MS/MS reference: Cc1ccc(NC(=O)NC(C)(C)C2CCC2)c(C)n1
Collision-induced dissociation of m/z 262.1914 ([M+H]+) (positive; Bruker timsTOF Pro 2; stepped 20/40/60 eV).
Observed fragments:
|M/Z|Height|
|-----|-----|
|80.050|29|
|96.082|35|
|121.077|94|
|123.093|233|
|149.072|999|
|262.192|173|
